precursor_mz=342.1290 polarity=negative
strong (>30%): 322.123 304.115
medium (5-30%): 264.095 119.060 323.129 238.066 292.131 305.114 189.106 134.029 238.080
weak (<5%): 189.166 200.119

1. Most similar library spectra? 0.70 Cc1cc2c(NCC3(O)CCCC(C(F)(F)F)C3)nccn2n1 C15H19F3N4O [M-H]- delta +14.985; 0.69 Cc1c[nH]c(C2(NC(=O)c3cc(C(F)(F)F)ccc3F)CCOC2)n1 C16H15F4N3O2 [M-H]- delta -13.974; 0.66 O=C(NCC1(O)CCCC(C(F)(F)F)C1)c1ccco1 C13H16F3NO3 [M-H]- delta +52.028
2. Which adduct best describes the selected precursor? [M-H]-
3. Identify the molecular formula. C15H22FN3O3S
4. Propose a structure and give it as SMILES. O=S(=O)(NCC1CC1)c1ccc(N2CCCC(F)(CO)C2)nc1
5. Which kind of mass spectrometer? Bruker timsTOF Pro 2
6. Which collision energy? 40 eV
7. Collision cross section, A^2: 184.3
